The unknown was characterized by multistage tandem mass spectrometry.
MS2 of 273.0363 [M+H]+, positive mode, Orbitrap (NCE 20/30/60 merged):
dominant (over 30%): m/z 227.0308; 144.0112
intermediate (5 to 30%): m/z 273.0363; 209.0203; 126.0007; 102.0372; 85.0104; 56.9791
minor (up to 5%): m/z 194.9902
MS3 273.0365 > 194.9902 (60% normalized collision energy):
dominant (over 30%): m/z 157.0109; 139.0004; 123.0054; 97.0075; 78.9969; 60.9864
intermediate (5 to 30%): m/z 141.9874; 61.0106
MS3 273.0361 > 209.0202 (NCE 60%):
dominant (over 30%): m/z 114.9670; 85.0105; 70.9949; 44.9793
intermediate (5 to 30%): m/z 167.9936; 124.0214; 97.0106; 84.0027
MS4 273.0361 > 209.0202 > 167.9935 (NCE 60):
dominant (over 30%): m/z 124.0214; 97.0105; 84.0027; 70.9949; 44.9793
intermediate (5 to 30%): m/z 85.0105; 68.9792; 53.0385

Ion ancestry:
C10H13N2O3S2+ -(CH4O3)-> C9H9N2S2+ -(C2H3N)-> C7H6NS2+
Formula	C10H12N2O3S2
Smiles	C1(NC(=O)c2csc(C)n2)(C(=O)O)CCSC1
